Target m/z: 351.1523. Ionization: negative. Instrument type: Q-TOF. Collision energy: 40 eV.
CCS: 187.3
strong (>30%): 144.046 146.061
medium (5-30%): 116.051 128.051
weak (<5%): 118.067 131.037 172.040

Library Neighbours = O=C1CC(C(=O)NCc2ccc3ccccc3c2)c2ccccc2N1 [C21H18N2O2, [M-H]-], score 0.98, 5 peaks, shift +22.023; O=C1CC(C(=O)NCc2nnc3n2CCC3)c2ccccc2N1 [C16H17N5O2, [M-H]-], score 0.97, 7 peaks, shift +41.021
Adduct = [M-H]-
Formula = C21H21FN2O2
Fragments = 146.061 C9H8NO-, 144.046 C9H6NO-, 118.067 C8H8N-, 116.051 C8H6N-
Groups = amide; lactam; benzene ring; aryl fluoride
Smiles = C1(NC(=O)CC2C(=O)Nc3ccccc32)CCC(c2cccc(F)c2)C1
